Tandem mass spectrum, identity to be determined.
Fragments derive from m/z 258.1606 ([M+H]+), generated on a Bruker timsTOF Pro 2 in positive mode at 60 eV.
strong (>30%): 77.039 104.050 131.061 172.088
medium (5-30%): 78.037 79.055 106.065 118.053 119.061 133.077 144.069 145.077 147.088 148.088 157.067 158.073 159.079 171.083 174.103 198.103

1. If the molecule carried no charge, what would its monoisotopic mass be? 257.1528
2. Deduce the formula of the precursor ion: C15H20N3O+
3. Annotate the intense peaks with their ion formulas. 172.088 C10H10N3+, 145.077 C9H9N2+, 131.061 C8H7N2+, 104.050 C7H6N+, 77.039 C6H5+
4. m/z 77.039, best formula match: C6H5+
5. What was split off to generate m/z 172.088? C5H10O
6. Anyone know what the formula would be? C15H19N3O
7. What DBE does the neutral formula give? 8
8. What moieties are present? nitrile, pyridine, morpholine
9. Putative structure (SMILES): Cc1cc(C)c(C#N)c(N2CCOC(C3CC3)C2)n1
